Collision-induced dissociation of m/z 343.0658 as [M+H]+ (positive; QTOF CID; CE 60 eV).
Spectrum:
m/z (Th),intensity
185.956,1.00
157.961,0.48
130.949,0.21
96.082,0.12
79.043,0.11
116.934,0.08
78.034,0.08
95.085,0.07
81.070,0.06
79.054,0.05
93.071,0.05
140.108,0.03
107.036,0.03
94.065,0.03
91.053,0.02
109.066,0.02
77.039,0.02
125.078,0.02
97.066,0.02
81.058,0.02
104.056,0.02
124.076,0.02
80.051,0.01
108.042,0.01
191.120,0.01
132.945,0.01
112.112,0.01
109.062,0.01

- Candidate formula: C14H19BrN2O3
- Compound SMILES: Cn1cc(Br)cc1C(=O)N1CCCC(CCC(=O)O)C1
